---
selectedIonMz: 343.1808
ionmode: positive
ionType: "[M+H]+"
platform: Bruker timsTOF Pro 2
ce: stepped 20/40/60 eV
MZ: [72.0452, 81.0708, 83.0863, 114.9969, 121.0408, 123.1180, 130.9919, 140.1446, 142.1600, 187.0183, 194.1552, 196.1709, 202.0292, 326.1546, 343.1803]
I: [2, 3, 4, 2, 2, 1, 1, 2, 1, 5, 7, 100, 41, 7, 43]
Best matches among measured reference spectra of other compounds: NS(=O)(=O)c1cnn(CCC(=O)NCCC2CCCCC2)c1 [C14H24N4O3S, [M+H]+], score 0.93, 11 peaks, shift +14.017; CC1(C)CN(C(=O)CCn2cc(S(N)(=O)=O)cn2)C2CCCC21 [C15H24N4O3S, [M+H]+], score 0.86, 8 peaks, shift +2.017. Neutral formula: C15H26N4O3S. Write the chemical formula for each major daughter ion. 326.1546 C15H24N3O3S+; 196.1709 C12H22NO+; 194.1552 C12H20NO+; 83.0863 C6H11+; 81.0708 C6H9+. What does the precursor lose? H3N (ammonia) to 326.1546. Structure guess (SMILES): NS(=O)(=O)c1cnn(CCC(=O)NCCCC2CCCCC2)c1. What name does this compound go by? N-(3-cyclohexylpropyl)-3-(4-sulfamoyl-1H-pyrazol-1-yl)propanamide.
